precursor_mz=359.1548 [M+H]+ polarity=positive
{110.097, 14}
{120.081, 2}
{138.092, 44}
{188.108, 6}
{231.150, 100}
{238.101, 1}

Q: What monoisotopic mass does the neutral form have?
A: 358.1463
Q: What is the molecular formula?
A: C18H22N4O2S
Q: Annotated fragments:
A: 231.150 C14H19N2O+; 188.108 C12H14NO+; 138.092 C8H12NO+; 110.097 C7H12N+
Q: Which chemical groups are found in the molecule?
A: amide; tertiary amine; benzene ring; piperidine; thiazole
Q: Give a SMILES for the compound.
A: CC(C(=O)Nc1nccs1)N1CCC(C(=O)Nc2ccccc2)CC1
Q: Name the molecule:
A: N-phenyl-1-{1-[(1,3-thiazol-2-yl)carbamoyl]ethyl}piperidine-4-carboxamide
Q: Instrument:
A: Bruker timsTOF Pro 2
Q: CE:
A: 40 eV
Q: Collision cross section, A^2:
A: 185.4
